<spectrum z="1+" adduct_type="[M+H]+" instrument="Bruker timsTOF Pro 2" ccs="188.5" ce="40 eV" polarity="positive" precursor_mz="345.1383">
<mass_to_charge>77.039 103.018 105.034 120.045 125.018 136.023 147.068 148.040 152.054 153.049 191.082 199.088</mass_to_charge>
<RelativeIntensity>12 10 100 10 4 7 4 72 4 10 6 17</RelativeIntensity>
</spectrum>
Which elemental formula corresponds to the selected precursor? C17H21N4O2S+
Identify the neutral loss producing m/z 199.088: C5H10N2OS
Formula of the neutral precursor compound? C17H20N4O2S
Degree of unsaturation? 10
Contained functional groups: amide; thioether; benzene ring; pyrazole
Translate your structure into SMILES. n1cc(C2CSCCN2C(=O)c2ccc(C(N)=O)cc2)cn1CC
Compound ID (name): 4-[3-(1-ethyl-1H-pyrazol-4-yl)thiomorpholine-4-carbonyl]benzamide
